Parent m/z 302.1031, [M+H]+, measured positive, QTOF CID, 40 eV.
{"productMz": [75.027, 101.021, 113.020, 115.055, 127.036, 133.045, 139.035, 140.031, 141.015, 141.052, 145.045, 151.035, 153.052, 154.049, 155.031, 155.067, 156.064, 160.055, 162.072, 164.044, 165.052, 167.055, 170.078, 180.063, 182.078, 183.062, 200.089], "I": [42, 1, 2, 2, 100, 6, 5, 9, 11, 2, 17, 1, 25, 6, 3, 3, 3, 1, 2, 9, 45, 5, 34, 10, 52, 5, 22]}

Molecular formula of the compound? C14H17F2NO2S
Structure, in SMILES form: CSC(C)C(=O)NC1CCOC1c1ccc(F)c(F)c1
Structure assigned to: rac-N-[(2R,3S)-2-(3,4-difluorophenyl)oxolan-3-yl]-2-(methylsulfanyl)propanamide
